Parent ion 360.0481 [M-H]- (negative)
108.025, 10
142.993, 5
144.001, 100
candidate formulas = C15H17ClFNO4S (+0.8 ppm), C11H18F2NO6PS (-1.9 ppm), C15H10F2N5O2P (+3.8 ppm); 66 CHNOPSFCl formulas within 5 ppm
formula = C15H17ClFNO4S
class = Benzenoids > Benzene and substituted derivatives > Sulfanilides
smiles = O=S(=O)(Nc1ccc(F)cc1Cl)C1CCCC=C1C(=O)OCC
instrument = Orbitrap ID-X
collision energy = 60% (normalized)
